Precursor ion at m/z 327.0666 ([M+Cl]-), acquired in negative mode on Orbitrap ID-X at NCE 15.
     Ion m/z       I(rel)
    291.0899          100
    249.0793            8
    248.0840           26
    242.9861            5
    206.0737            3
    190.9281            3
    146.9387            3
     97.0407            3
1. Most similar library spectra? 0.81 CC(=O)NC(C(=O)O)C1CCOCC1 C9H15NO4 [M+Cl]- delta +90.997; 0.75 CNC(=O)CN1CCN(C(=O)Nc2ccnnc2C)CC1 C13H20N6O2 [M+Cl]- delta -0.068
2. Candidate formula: C13H13FN4O3
3. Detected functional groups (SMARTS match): amide, aniline nitrogen, benzene ring, aryl fluoride
4. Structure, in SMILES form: Cc1cc(NC(=O)CNc2ccc(F)c(C(N)=O)c2)no1
